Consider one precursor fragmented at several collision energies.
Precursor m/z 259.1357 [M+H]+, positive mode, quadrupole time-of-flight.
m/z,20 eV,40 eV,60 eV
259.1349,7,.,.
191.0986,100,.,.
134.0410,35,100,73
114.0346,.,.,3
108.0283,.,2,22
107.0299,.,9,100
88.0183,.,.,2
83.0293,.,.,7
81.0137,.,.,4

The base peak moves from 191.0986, C11H12FN2+, at the lowest energy to 107.0299, C7H4F+, at the highest.
Major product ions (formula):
191.0986 C11H12FN2+; 134.0410 C8H5FN+; 107.0299 C7H4F+
What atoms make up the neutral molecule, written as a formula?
C14H15FN4
Any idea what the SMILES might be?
CC(Cn1cccn1)NCc1cc(C#N)ccc1F
